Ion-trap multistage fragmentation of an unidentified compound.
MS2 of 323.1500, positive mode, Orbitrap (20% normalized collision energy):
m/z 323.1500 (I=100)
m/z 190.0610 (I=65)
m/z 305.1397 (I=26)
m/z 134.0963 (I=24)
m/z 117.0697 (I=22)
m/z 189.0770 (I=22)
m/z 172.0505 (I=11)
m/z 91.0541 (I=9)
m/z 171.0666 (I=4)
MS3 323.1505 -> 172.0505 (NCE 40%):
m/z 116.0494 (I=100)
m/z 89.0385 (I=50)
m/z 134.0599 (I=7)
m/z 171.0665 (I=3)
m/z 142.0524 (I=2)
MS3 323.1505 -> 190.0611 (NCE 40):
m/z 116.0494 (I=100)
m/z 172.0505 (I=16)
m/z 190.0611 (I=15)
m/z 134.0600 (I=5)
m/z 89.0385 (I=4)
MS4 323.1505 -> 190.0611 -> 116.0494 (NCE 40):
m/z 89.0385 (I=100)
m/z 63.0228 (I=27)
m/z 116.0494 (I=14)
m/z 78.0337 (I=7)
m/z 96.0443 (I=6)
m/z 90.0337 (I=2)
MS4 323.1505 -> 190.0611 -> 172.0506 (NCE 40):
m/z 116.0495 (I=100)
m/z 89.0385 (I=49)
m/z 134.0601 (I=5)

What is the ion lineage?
C18H19N4O2+ -(C9H13NO)-> C9H6N3O+
ADDUCT	[M+H]+
FORMULA	C18H18N4O2
SMILES	O=C(NC(CO)Cc1ccccc1)c1cc(-c2ccccn2)n[nH]1
